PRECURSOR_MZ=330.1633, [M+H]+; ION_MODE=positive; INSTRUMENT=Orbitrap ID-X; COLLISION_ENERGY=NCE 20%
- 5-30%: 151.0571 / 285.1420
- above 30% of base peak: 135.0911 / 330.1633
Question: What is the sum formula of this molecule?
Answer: C18H23N3OS
Question: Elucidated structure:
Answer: Cn1nc(CNC(=O)C2(c3cccs3)CCCC2)cc1C1CC1
